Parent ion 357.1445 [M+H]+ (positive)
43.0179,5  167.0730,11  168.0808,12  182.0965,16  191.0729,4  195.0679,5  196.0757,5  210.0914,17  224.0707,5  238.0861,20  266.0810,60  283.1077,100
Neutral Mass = 356.1372
Formula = C19H20N2O5
Smiles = NC1=C(C(=O)OCC)C2(C(=O)N(C)c3ccccc32)C(C(C)=O)=C(C)O1
Instrument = Orbitrap ID-X, MSn scans merged into one pseudo-MS2
Collision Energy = stepped or merged NCE 15/20/40/60
